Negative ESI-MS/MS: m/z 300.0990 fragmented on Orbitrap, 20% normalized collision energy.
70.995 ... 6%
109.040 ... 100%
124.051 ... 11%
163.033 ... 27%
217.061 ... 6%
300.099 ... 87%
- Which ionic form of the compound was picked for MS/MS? [M-H]-
- what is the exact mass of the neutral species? 301.1063
- Assigned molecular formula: C15H15N3O4
- Structure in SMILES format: O=C(Nc1nnc(Cc2ccc3c(c2)OCCO3)o1)C1CC1
